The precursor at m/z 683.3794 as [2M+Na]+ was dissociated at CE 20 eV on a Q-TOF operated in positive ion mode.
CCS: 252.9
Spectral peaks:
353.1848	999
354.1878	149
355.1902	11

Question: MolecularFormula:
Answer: C19H26N2O3
